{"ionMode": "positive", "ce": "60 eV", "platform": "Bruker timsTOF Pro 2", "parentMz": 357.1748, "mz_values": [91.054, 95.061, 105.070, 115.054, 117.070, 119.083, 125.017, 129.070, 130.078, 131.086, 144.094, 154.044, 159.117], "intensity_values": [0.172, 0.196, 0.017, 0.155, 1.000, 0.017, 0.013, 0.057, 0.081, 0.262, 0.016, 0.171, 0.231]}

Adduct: [M+H]+
Formula: C19H24N4OS
Smiles: c1(C(C)NC(=O)CSc2nc(C)cc(N)n2)ccc2c(c1)CCCC2
Name: 2-[(4-amino-6-methylpyrimidin-2-yl)sulfanyl]-N-[1-(5,6,7,8-tetrahydronaphthalen-2-yl)ethyl]acetamide
